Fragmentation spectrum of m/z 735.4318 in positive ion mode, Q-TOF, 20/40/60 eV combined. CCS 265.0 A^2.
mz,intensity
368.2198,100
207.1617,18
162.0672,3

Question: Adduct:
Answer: [2M+H]+
Question: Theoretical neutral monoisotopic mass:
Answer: 367.2121
Question: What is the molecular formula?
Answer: C19H25N7O
Question: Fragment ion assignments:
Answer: 368.2198 C19H26N7O+; 207.1617 C11H19N4+; 162.0672 C8H8N3O+
Question: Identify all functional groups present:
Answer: amide; piperidine; pyrimidine
Question: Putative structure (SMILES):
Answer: Nc1nc(C2CC2)ncc1C(=O)N1CCC(c2nnc3n2CCCC3)CC1
